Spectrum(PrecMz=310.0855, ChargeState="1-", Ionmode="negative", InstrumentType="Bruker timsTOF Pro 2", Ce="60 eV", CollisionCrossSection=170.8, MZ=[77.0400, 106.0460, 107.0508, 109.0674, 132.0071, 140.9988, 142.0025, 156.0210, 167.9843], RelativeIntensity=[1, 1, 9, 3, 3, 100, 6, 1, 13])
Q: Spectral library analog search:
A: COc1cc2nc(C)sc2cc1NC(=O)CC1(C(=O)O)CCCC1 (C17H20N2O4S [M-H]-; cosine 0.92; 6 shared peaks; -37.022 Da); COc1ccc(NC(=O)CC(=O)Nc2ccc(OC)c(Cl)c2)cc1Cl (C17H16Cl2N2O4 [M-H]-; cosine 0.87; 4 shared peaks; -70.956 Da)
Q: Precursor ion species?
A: [M-H]-
Q: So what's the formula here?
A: C15H18ClNO4
Q: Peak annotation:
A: 167.9843 C7H3ClNO2-, 132.0071 C7H2NO2-, 107.0508 C7H7O-
Q: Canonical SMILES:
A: COc1ccc(Cl)cc1NC(=O)CC1(C(=O)O)CCCC1
